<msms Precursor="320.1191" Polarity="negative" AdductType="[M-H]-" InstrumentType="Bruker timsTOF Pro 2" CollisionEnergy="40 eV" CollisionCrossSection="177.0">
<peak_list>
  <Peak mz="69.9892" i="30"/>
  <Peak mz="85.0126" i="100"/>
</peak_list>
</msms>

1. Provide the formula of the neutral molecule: C14H19N5O2S
2. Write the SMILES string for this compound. CCc1nnsc1C(=O)NC1CCOC1c1cnn(C)c1C
3. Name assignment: N-[(2R,3S)-2-(1,5-dimethyl-1H-pyrazol-4-yl)oxolan-3-yl]-4-ethyl-1,2,3-thiadiazole-5-carboxamide
